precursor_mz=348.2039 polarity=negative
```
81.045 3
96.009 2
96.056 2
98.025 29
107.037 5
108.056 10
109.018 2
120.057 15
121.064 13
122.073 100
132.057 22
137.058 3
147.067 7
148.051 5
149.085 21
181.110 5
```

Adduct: [M-H]-
Neutral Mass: 349.2114
Candidate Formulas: C17H27N5O3 (-0.6 ppm), C17H35NO2S2 (+0.7 ppm), C11H28N9O2P (+2.3 ppm), C15H24FN9 (-7.7 ppm); 17 CHNOPSFCl formulas within 10 ppm
Formula: C17H27N5O3
Name: 1-tert-butyl-4-[(2S,4R)-4-methoxy-2-(3-methyl-1H-1,2,4-triazol-5-yl)pyrrolidine-1-carbonyl]pyrrolidin-2-one
Smiles: COC1CC(c2nc(C)n[nH]2)N(C(=O)C2CC(=O)N(C(C)(C)C)C2)C1
Instrument: Bruker timsTOF Pro 2
Collision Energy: 60 eV
Ccs: 185.9
